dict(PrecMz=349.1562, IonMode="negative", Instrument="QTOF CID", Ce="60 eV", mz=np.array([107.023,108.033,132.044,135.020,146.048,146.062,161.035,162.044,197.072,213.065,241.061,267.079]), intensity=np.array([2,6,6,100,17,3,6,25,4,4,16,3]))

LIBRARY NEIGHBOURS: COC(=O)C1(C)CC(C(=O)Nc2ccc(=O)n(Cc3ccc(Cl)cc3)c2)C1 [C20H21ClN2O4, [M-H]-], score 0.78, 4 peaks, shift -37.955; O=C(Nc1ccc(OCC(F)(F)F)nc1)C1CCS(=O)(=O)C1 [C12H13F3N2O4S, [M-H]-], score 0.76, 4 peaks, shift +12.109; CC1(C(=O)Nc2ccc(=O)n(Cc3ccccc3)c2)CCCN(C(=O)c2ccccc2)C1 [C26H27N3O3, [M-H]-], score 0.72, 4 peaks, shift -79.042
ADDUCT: [M-H]-
CANDIDATE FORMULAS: C21H22N2O3 (+1.2 ppm), C9H25F2N6O4P (-2.3 ppm), C15H23N6O2P (+4.2 ppm); 56 CHNOPSFCl formulas within 10 ppm
FORMULA: C21H22N2O3
PRECURSOR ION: C21H21N2O3-
FRAGMENTS: 241.061 C13H9N2O3-, 197.072 C12H9N2O-, 162.044 C8H6N2O2-, 161.035 C8H5N2O2-, 146.048 C8H6N2O-, 135.020 C6H3N2O2-, 132.044 C8H6NO-, 108.033 C5H4N2O-
GROUPS: amide, methoxy, benzene ring, pyridine
SMILES: c1(Oc2ccc(C)cc2OC)ccc(NC(=O)C2CC3C=CC2C3)cn1
NAME: N-[6-(2-methoxy-4-methylphenoxy)pyridin-3-yl]bicyclo[2.2.1]hept-5-ene-2-carboxamide
